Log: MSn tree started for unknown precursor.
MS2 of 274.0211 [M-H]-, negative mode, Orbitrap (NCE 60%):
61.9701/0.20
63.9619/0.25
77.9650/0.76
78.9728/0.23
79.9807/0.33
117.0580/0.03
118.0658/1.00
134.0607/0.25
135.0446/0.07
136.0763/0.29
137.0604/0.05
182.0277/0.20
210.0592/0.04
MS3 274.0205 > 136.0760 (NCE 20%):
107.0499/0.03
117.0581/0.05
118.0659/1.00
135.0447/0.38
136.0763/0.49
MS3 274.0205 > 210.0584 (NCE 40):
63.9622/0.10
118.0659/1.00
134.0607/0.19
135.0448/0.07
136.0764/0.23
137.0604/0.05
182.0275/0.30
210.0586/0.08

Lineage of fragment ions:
C10H12NO4S2- -(O2S)-> C10H12NO2S-
1. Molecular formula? C10H13NO4S2
2. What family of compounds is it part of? Organoheterocyclic compounds / Thiochromanes
3. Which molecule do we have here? meticrane
4. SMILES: C1CCS(=O)(=O)c2cc(S(N)(=O)=O)c(C)cc21
